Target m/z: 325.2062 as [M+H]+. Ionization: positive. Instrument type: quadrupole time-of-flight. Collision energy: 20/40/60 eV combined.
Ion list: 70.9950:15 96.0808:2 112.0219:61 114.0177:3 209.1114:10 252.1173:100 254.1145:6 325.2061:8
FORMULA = C16H28N4OS
GROUPS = tertiary amine; urea; piperidine; thiazole
NAME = 3-tert-butyl-1-({1-[(2-methyl-1,3-thiazol-4-yl)methyl]piperidin-4-yl}methyl)urea
SMILES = C(NC(=O)NC(C)(C)C)C1CCN(Cc2csc(C)n2)CC1
